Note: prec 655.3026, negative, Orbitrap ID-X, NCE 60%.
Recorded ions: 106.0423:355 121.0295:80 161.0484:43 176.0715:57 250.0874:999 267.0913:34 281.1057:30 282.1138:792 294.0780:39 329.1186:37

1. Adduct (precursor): [M+HCOO]-
2. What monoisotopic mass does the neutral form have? 610.3043
3. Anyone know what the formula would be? C37H42N2O6
4. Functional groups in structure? phenol, methoxy, tertiary amine, benzene ring
5. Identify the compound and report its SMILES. COc1cc2c(cc1OC)C(Cc1ccc(O)c(Oc3cc4c(cc3OC)CCN(C)C4Cc3ccc(O)cc3)c1)N(C)CC2
6. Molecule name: Liensinine
